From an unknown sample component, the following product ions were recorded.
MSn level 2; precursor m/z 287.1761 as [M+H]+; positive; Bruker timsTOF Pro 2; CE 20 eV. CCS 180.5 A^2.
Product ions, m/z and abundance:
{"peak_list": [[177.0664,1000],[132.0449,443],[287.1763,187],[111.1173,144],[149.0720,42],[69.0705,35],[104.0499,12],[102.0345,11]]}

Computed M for [M+H]+: 287.1761 - 1.0073 = 286.1688
16 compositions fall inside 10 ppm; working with C17H22N2O2 (+2.4 ppm; RDBE 8).
Subformula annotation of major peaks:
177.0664 C9H9N2O2+, loss of C8H14
149.0720 C8H9N2O+, loss of C9H14O
132.0449 C8H6NO+, loss of C9H17NO
111.1173 C8H15+, loss of C9H8N2O2
69.0705 C5H9+, loss of C12H14N2O2
Conclusion: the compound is c1(OCC(=O)NC2CCCCCCC2)cccc(C#N)c1, formula C17H22N2O2.
